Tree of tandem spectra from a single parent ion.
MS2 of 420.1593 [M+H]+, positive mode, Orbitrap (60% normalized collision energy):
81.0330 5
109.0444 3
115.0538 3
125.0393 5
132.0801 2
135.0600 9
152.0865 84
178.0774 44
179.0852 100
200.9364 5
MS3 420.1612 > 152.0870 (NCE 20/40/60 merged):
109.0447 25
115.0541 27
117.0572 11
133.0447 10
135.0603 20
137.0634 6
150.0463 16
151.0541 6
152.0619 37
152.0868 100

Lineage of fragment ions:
C25H23FNO4+ -(C16H12O4)-> C9H11FN+
Q: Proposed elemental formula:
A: C25H22FNO4
Q: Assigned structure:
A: CC(Cc1ccccc1F)(NC(=O)OCC1c2ccccc2-c2ccccc21)C(=O)O
